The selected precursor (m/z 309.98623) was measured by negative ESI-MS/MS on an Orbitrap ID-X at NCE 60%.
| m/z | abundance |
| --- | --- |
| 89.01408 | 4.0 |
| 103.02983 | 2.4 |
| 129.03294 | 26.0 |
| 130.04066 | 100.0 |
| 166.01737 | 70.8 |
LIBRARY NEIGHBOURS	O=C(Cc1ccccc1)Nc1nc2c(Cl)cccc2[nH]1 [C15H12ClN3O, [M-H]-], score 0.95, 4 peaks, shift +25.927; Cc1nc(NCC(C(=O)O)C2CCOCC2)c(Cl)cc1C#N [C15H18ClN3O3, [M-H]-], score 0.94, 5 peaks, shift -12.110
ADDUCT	[M-H]-
CANDIDATE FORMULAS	C13H11ClNO2PS (-0.5 ppm), C11H6ClN3O6 (-3.2 ppm), C10H3F2N5O3S (+3.3 ppm), C7H2ClF4N7O (-3.3 ppm), C10H12ClFNO3PS (-4.2 ppm); 33 CHNOPSFCl formulas within 5 ppm
FORMULA	C11H6ClN3O6
CLASS	Carboxylic acids and derivatives / Amino acids, peptides, and analogues
SMILES	N#Cc1cc(NC(=O)C(=O)O)c(Cl)c(NC(=O)C(=O)O)c1
NAME	Lodoxamide
